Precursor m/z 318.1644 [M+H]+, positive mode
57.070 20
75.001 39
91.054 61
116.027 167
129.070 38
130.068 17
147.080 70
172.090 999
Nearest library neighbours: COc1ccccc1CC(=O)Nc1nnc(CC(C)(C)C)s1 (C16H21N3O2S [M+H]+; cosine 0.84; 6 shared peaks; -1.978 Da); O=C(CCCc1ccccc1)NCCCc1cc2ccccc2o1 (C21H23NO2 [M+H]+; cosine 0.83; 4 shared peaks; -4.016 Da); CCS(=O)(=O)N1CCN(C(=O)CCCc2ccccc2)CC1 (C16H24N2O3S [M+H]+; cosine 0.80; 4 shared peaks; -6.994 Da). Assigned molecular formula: C17H23N3OS. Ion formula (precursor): C17H24N3OS+. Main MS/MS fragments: 172.090 C7H14N3S+, 147.080 C10H11O+, 129.070 C10H9+, 116.027 C3H6N3S+, 91.054 C7H7+. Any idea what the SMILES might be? CC(C)(C)Cc1nnc(NC(=O)CCCc2ccccc2)s1. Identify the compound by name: N-[5-(2,2-dimethylpropyl)-1,3,4-thiadiazol-2-yl]-4-phenylbutanamide. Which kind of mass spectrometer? Orbitrap ID-X. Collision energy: 45% (normalized).
